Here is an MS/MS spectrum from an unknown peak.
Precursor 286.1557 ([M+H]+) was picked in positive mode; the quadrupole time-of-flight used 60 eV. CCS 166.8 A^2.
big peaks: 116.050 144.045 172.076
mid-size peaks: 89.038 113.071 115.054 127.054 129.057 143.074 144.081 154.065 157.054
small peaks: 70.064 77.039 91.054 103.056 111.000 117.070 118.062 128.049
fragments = 172.076 C11H10NO+, 144.045 C9H6NO+, 116.050 C8H6N+
formula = C16H19N3O2
rdbe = 9
smiles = CCn1c(C(=O)N2CC(=O)NC(C)C2)cc2ccccc21
name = 4-(1-ethyl-1H-indole-2-carbonyl)-6-methylpiperazin-2-one
